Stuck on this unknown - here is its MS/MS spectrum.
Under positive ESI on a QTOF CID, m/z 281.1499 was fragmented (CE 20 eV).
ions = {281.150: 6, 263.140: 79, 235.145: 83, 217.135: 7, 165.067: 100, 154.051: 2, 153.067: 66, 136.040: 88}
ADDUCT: [M+H]+
NEUTRAL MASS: 280.1423
PRECURSOR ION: C14H21N2O4+
FRAGMENTS: 263.140 C14H19N2O3+, 235.145 C13H19N2O2+, 217.135 C13H17N2O+, 165.067 C8H9N2O2+, 153.067 C7H9N2O2+, 136.040 C7H6NO2+
NEUTRAL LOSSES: H2O (water) to 263.140; CH2O2 (formic acid (or H2O + CO)) to 235.145
FORMULA: C14H20N2O4
RDBE: 6
GROUPS: carboxylic acid; amide; pyridine
SMILES: CCC(CC)(CNC(=O)c1cccn(C)c1=O)C(=O)O
